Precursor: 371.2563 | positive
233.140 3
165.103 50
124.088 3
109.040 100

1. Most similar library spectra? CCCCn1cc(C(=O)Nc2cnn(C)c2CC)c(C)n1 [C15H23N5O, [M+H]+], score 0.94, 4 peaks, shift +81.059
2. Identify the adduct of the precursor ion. [M+H]+
3. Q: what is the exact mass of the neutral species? 370.2481
4. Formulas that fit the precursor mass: C20H30N6O (+2.5 ppm), C24H34O3 (-4.8 ppm), C13H35N6O4P (+8.9 ppm); 27 CHNOPSFCl formulas within 10 ppm
5. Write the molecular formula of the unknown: C20H30N6O
6. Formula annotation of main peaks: 233.140 C12H17N4O+; 165.103 C9H13N2O+; 109.040 C5H5N2O+
7. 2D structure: CCC(C)n1ncc(C(=O)N2CCC(N(C)c3ccc(C)nn3)CC2)c1C
8. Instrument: Bruker timsTOF Pro 2
9. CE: 40 eV
10. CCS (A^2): 197.5
